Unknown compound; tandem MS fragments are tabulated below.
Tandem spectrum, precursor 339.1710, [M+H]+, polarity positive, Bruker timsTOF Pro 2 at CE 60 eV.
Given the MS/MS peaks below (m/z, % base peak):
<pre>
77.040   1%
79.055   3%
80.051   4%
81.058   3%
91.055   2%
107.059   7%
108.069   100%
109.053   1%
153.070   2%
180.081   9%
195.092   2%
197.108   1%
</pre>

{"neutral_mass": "338.1630", "formula": "C20H22N2O3", "smiles": "CCOC(=O)C(Nc1ccc(NC(=O)C2CC2)cc1)c1ccccc1"}
